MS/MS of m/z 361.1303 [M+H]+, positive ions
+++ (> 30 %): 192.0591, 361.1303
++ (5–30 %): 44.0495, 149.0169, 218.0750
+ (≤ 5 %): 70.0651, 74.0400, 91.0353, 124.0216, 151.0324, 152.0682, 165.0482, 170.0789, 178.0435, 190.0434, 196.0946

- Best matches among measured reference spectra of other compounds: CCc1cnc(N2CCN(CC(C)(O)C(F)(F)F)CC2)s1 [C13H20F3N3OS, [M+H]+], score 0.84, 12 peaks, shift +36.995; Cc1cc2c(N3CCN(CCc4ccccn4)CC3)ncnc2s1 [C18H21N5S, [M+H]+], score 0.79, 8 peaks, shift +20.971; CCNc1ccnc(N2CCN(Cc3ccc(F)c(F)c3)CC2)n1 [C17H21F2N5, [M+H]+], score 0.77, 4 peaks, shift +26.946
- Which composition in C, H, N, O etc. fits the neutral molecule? C15H19F3N4OS
- Main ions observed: 218.0750 C11H12N3S+, 192.0591 C9H10N3S+, 149.0169 C7H5N2S+, 44.0495 C2H6N+
- Mass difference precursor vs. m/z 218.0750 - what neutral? C4H8F3NO
- Index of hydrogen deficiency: 7
- Top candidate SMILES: Cc1cc2c(N3CCN(CC(C)(O)C(F)(F)F)CC3)ncnc2s1
- MS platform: Orbitrap ID-X
- Collision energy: merged NCE 20/45/60
